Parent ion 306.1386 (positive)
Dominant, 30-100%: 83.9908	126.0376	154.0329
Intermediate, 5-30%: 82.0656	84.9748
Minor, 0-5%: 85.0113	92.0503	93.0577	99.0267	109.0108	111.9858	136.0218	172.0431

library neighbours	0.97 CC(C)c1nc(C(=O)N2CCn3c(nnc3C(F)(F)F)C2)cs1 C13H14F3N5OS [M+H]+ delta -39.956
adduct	[M+H]+
candidate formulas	C14H19N5OS (+1.0 ppm), C14H16FN5O2 (+8.3 ppm), C14H24FNOS2 (+9.8 ppm); 27 CHNOPSFCl formulas within 10 ppm
formula	C14H19N5OS
fragments	154.0329 C7H8NOS+; 136.0218 C7H6NS+; 126.0376 C6H8NS+; 109.0108 C6H5S+; 83.9908 C3H2NS+; 82.0656 C5H8N+
smiles	CC(C)c1nc(C(=O)N2CCC(n3ccnn3)CC2)cs1
instrument	Bruker timsTOF Pro 2
collision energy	60 eV
ccs	165.7
